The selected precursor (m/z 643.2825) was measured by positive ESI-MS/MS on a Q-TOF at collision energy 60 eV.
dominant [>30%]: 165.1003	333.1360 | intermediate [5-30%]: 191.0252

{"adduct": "[2M+Na]+", "neutral_mass": "310.1463", "formula": "C14H22N4O2S", "fragments": "191.0252 C7H8N2NaOS+; 165.1003 C7H14N2NaO+", "smiles": "CCc1cnc(CNC(=O)N2CC3OCCN(C)C3C2)s1", "name": "(4aS,7aR)-N-[(5-ethyl-1,3-thiazol-2-yl)methyl]-4-methyl-octahydropyrrolo[3,4-b][1,4]oxazine-6-carboxamide"}
